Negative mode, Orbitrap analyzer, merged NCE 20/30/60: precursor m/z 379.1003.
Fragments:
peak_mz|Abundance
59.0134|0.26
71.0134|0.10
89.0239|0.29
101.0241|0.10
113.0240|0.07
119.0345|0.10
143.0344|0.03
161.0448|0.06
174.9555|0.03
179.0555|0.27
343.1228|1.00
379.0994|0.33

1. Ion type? [M+Cl]-
2. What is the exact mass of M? 344.1319
3. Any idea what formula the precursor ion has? C12H24ClO11-
4. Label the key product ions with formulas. 343.1228 C12H23O11-; 179.0555 C6H11O6-; 89.0239 C3H5O3-; 71.0134 C3H3O2-; 59.0134 C2H3O2-
5. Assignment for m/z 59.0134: C2H3O2-
6. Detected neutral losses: ClH (hydrogen chloride) to 343.1228
7. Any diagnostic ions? 113.0240 = hexuronic-acid or hexose ring fragment, 59.0134 = acetate or sugar cross-ring ion
8. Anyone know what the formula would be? C12H24O11
9. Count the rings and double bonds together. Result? 1
10. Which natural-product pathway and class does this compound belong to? Carbohydrates > Saccharides
11. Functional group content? alcohol; glycoside
12. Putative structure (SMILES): OCC(O)C(O)C(OC1OC(CO)C(O)C(O)C1O)C(O)CO
13. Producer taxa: Helianthus annuus
